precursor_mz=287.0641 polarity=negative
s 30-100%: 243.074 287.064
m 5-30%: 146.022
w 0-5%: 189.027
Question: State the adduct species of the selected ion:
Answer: [M-H]-
Question: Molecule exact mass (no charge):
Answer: 288.0722
Question: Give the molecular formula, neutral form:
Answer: C12H11F3N2O3
Question: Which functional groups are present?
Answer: carboxylic acid, amide, pyridine, pyrrolidine, trifluoromethyl
Question: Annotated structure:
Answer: O=C(O)C1CCN(C(=O)c2ccc(C(F)(F)F)cn2)C1
Question: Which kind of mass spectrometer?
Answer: Orbitrap ID-X
Question: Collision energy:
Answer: NCE 20
